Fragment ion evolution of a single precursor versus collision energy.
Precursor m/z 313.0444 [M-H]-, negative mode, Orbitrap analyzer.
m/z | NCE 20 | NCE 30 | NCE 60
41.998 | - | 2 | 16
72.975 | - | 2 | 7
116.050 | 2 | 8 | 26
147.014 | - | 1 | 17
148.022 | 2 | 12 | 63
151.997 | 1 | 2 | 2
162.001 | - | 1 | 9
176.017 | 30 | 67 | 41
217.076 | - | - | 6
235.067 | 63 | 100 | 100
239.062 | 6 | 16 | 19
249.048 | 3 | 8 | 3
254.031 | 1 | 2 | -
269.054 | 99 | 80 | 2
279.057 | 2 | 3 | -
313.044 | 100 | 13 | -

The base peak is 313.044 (C16H10FN2O2S-) when the collision energy is low and 235.067 (C15H8FN2-) when it is high.
FORMULA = C16H11FN2O2S
SMILES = O=C1CSC2(C(=O)Nc3ccccc32)N1c1cccc(F)c1
